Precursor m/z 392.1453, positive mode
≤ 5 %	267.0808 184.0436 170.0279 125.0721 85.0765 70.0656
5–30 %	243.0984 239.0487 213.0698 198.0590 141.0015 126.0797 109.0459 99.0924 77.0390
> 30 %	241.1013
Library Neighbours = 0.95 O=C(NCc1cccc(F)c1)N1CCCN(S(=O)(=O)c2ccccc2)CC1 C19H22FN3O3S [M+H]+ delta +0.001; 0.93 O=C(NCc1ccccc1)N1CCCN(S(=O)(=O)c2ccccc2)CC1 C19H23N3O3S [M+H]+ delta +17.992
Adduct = [M+H]+
Candidate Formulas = C19H19F6NO (+2.4 ppm), C10H24F2N7O3PS (+3.4 ppm), C19H22FN3O3S (+3.7 ppm), C22H18F5N (+5.3 ppm), C22H21N3O2S (+6.6 ppm); 121 CHNOPSFCl formulas within 10 ppm
Formula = C19H22FN3O3S
Fragments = 239.0487 C10H11N2O3S+; 126.0797 C6H10N2O+; 109.0459 C7H6F+; 99.0924 C5H11N2+; 77.0390 C6H5+; 70.0656 C4H8N+
Smiles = O=C(NCc1ccccc1F)N1CCCN(S(=O)(=O)c2ccccc2)CC1
Instrument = Bruker timsTOF Pro 2
Collision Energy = 40 eV
Ccs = 183.8
